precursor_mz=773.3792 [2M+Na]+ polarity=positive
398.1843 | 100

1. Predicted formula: C23H25N3O2
2. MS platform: Bruker timsTOF Pro 2
3. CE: 40 eV
4. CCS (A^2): 278.5
